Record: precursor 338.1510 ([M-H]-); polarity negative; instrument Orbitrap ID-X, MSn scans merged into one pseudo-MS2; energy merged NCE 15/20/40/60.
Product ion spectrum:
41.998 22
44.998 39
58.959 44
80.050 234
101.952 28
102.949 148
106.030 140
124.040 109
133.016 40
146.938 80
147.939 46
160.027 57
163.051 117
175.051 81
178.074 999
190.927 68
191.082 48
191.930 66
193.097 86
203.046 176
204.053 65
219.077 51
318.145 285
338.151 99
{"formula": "C16H22FN3O4", "smiles": "N1(C(=O)Nc2ccc(C(=O)N(C)C)cc2OC)CCC(F)(CO)C1"}
